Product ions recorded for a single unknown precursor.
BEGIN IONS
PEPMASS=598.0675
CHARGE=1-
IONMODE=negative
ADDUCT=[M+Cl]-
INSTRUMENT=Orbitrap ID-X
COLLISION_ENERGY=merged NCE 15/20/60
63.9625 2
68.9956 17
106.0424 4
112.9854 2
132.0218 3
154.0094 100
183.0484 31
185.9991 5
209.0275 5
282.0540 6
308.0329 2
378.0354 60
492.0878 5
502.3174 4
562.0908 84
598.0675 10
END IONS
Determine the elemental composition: C25H20F7NO4S. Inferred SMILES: CCS(=O)(=O)c1ccc(CC(=O)Nc2ccc(-c3ccc(C(O)(C(F)(F)F)C(F)(F)F)cc3F)cc2)cc1.
